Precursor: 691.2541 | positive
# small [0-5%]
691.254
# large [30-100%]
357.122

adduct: [2M+Na]+
formula: C20H18N2O3
fragments: 357.122 C20H18N2NaO3+
instrument: Bruker timsTOF Pro 2
collision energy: 20 eV
ccs: 245.7
